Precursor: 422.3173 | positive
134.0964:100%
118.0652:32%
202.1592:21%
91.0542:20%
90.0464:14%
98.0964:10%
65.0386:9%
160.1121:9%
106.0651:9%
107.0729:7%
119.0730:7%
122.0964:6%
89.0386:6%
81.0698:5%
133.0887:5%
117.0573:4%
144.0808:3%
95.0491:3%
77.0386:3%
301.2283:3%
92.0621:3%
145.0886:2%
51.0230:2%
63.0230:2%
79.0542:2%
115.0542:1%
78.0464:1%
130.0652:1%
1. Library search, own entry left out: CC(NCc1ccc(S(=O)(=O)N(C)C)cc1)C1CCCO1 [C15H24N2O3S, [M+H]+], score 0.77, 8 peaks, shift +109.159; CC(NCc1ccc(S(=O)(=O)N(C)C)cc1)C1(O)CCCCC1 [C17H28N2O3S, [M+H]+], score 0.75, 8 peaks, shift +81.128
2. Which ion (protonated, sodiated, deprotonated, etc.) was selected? [M+H]+
3. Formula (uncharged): C27H39N3O
4. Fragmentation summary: 202.1592 C14H20N+; 160.1121 C11H14N+; 134.0964 C9H12N+; 118.0652 C8H8N+; 98.0964 C6H12N+; 91.0542 C7H7+; 90.0464 C7H6+; 65.0386 C5H5+
5. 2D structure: c1ccc(C(C)C)c(NC(=O)NCC2(c3ccc(N(C)C)cc3)CCCC2)c1C(C)C
6. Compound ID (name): Nevanimibe
7. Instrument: Orbitrap ID-X, MSn scans merged into one pseudo-MS2
8. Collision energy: NCE 20/30/40/60 merged
